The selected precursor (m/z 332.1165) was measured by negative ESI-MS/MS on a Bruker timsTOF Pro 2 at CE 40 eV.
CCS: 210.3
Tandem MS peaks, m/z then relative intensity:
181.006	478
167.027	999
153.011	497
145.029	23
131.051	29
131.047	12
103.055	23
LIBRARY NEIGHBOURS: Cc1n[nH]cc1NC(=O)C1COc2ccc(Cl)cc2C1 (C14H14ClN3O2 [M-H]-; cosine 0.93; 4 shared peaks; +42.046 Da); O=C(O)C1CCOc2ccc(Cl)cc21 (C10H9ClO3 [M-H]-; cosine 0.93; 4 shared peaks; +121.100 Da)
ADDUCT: [M-H]-
FORMULA: C17H20ClN3O2
GROUPS: amide, benzene ring, pyrazole, aryl chloride
SMILES: c1cc2c(cc1Cl)CC(C(=O)Nc1cnn(CC(C)C)c1)CO2
